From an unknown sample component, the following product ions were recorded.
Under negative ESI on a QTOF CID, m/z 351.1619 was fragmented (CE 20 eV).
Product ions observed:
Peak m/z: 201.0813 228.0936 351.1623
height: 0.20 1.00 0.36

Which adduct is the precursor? [M-H]-. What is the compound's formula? C20H21FN4O. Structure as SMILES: O=C(NC1CC=CCC1)N1CCc2nnc(-c3ccc(F)cc3)cc2C1.
